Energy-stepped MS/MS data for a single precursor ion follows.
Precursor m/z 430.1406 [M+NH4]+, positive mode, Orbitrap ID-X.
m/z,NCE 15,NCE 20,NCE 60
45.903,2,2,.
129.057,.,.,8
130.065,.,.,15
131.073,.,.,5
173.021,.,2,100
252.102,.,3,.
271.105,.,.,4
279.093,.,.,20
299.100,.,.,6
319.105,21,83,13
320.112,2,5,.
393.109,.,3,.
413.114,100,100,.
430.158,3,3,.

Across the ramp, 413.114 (C19H20F3N2O3S+) is the base peak at the low end and 173.021 (C8H4F3O+) at the high end.
Question: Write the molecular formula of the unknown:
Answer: C19H19F3N2O3S
Question: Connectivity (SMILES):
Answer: CCS(=O)(=O)N1CCCc2cc(NC(=O)c3ccccc3C(F)(F)F)ccc21
